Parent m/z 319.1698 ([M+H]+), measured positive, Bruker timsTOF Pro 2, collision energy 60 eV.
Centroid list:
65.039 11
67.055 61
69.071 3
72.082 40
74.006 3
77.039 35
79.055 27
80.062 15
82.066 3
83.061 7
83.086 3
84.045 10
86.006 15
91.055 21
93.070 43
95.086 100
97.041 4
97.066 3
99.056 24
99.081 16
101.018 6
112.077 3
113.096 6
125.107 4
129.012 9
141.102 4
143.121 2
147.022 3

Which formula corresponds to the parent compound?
C14H26N2O4S
What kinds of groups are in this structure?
lactam, sulfonamide
Structure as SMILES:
C1(=O)C(NS(=O)(=O)CC2OCCC2(C)C)CCN1C(C)C
